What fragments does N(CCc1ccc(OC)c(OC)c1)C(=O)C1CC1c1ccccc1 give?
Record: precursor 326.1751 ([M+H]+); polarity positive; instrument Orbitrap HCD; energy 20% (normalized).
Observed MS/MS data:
+++, 30-100%: m/z 145.0646 [C10H9O+] / 165.0910 [C10H13O2+] / 182.1177 [C10H16NO2+]
++, 5-30%: m/z 326.1748 [C20H24NO3+] / 117.0696 [C9H9+]
+, 0-5%: m/z 309.1498 [C20H21O3+]
